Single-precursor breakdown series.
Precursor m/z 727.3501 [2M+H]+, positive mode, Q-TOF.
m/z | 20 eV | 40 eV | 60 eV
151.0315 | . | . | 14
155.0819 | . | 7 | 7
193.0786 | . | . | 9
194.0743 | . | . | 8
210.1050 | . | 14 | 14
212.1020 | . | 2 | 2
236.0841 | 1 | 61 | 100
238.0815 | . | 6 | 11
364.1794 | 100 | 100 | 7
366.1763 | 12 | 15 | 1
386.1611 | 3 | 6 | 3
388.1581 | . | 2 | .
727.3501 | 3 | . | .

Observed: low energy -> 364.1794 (C19H27ClN3O2+) base peak; high energy -> 236.0841 (C13H15ClNO+) base peak.
- Which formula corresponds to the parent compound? C19H26ClN3O2
- Proposed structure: CN1CC(CNC(=O)N2CCC(C)(c3cccc(Cl)c3)CC2)CC1=O
